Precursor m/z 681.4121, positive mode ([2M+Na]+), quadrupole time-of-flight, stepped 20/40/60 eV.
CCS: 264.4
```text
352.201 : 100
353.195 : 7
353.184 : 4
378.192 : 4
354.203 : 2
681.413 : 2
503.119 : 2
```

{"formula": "C19H27N3O2"}
